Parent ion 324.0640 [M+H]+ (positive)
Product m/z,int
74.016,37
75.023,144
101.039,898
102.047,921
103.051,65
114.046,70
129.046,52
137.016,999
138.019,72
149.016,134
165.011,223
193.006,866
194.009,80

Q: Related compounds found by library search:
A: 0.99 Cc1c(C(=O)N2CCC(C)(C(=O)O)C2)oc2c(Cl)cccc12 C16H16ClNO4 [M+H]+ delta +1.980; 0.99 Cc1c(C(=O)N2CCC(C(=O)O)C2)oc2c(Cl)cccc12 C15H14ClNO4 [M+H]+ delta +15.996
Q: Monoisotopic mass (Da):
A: 323.0561
Q: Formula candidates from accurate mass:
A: C15H14ClNO5 (+2.1 ppm), C10H15Cl2F4N3 (-3.7 ppm), C17H13N3S2 (+5.1 ppm), C10H20ClF2NO2S2 (-7.7 ppm); 80 CHNOPSFCl formulas within 10 ppm
Q: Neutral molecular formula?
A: C15H14ClNO5
Q: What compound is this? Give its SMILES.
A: Cc1c(C(=O)N2CCOCC2C(=O)O)oc2c(Cl)cccc12
Q: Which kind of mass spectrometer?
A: Bruker timsTOF Pro 2
Q: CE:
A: 60 eV
Q: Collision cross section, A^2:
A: 167.9
